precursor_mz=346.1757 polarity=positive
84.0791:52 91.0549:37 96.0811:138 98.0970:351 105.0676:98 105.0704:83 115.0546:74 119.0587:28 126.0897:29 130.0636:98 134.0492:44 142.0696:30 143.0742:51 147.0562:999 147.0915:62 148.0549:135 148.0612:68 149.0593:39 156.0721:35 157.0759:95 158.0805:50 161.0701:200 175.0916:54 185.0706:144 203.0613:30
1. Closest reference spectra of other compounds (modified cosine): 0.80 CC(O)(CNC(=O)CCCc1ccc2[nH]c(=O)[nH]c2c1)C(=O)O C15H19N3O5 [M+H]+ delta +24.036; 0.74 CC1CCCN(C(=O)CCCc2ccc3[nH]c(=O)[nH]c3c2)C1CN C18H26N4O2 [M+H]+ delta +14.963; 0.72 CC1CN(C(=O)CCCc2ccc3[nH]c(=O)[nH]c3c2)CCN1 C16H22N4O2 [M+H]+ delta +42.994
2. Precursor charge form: [M+H]+
3. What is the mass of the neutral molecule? 345.1689
4. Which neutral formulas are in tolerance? C18H23N3O4 (-1.3 ppm), C12H29Cl2N5O2 (-4.1 ppm), C16H22F3N3O2 (+5.8 ppm), C11H23ClF3N7 (+8.3 ppm); 48 CHNOPSFCl formulas within 10 ppm
5. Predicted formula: C18H23N3O4
6. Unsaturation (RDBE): 9
7. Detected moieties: carboxylic acid, amide, benzene ring, piperidine, imidazole
8. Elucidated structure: CC1CC(C(=O)O)CN(C(=O)CCCc2ccc3[nH]c(=O)[nH]c3c2)C1
9. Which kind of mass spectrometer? Bruker timsTOF Pro 2
10. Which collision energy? 60 eV
11. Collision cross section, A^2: 181.3
